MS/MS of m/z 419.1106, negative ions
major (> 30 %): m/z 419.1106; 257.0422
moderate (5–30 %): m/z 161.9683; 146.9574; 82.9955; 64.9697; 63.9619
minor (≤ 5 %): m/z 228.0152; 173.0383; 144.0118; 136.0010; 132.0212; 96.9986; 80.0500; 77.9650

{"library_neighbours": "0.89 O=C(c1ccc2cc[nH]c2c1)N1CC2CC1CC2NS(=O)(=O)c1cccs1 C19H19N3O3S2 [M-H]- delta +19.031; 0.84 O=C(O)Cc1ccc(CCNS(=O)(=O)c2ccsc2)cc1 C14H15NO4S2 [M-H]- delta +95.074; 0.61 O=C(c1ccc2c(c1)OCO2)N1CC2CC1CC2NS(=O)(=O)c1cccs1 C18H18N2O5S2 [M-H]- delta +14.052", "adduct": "[M-H]-", "formula": "C20H24N2O4S2", "smiles": "CCOc1ccc(CC(=O)N2CC3CC2CC3NS(=O)(=O)c2cccs2)cc1", "instrument": "Orbitrap ID-X", "collision_energy": "merged NCE 20/45/60"}
